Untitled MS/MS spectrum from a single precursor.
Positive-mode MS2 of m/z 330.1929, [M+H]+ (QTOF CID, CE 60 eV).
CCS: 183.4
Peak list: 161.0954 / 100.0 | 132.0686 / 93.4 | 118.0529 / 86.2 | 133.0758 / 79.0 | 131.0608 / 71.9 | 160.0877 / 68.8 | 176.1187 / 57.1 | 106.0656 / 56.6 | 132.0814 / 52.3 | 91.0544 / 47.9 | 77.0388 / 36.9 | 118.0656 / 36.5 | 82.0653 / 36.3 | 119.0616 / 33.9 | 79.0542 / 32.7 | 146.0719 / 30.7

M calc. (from [M+H]+): 330.1929 - 1.0073 = 329.1856 Da
Accurate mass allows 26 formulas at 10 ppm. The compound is C17H23N5O2 (+1.4 ppm, 9 rings plus double bonds).
Interpretation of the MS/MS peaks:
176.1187 C10H14N3+, loss of C7H10N2O2
160.0877 C9H10N3+, loss of C8H14N2O2
133.0758 C8H9N2+, loss of C9H15N3O2
132.0686 C8H8N2+, loss of C9H16N3O2
131.0608 C8H7N2+, loss of C9H17N3O2
119.0616 C7H7N2+, loss of C10H17N3O2
118.0656 C8H8N+, loss of C9H16N4O2
118.0529 C7H6N2+, loss of C10H18N3O2
82.0653 C5H8N+, loss of C12H16N4O2
Candidate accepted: CCc1nc(C)c(C(=O)N2CCCC2c2ccc(N(C)C)nn2)o1, C17H23N5O2.
